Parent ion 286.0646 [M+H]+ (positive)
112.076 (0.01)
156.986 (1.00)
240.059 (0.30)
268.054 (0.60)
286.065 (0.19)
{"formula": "C13H13ClFNO3", "neutral_losses": "H2O (water) to 268.054; CH2O2 (formic acid (or H2O + CO)) to 240.059", "smiles": "O=C(O)C1CCCN(C(=O)c2cccc(F)c2Cl)C1", "instrument": "Bruker timsTOF Pro 2", "collision_energy": "20 eV", "ccs": "154.1"}
